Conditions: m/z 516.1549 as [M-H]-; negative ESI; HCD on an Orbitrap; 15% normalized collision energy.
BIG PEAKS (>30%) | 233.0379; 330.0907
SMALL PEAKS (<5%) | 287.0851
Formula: C23H27N5O7S
Name: piperacillin
Smiles: CCN1CCN(C(=O)NC(C(=O)NC2C(=O)N3C2SC(C)(C)C3C(=O)O)c2ccccc2)C(=O)C1=O
